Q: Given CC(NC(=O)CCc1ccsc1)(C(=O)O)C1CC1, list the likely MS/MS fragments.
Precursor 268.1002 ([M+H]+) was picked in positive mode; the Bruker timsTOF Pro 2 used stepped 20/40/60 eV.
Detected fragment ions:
77.0398 3
84.0819 31
95.0503 8
97.0118 100
102.0922 2
111.0273 55
112.0770 14
113.0605 34
130.0872 36
139.0219 27
156.0484 8
222.0953 22
268.1012 22
Collision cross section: 155.4
